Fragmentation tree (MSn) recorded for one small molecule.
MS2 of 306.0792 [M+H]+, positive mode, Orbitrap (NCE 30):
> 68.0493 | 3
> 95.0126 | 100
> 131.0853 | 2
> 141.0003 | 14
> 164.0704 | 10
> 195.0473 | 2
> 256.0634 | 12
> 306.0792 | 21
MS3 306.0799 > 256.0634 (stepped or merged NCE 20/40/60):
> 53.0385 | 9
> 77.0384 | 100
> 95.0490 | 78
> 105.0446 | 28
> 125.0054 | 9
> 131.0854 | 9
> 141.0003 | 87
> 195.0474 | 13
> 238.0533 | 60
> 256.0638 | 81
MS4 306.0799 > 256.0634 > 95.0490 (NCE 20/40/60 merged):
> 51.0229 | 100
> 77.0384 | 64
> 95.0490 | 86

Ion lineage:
C15H16NO4S+ -(C4H2)-> C11H14NO4S+
Formula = C15H15NO4S
Smiles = O=C(c1ccco1)N1CCC(S(=O)(=O)c2ccccc2)C1
